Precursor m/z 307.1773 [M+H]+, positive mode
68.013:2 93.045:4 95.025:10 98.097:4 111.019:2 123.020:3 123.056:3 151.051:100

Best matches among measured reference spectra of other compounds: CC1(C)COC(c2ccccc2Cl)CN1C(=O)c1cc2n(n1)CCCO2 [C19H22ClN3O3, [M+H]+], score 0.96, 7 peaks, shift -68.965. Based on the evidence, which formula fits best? C15H22N4O3. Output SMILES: O=C1CCN(C(=O)c2cc3n(n2)CCCO3)CCCCCN1. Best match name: 5-{5H,6H,7H-pyrazolo[3,2-b][1,3]oxazine-2-carbonyl}-1,5-diazecan-2-one. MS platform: Bruker timsTOF Pro 2. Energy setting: 60 eV. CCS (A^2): 169.0.
